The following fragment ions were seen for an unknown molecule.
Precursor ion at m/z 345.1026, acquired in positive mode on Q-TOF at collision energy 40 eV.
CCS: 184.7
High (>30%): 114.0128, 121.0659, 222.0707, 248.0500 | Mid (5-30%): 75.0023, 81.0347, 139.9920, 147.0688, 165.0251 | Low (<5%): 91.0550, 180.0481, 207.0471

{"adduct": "[M+H]+", "formula": "C16H16N4O3S", "rdbe": "11", "groups": "methoxy, urea, benzene ring, furan", "smiles": "COc1cccc(Cc2nnc(NC(=O)NCc3ccco3)s2)c1"}
